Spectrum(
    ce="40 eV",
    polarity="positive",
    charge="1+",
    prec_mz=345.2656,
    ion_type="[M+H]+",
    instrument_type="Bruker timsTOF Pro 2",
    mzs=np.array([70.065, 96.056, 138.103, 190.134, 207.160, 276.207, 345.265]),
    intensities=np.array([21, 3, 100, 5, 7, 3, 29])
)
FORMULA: C20H32N4O
SMILES: O=C(CC1CCCCCC1)N1CCCC1c1nnc2n1CCCCC2
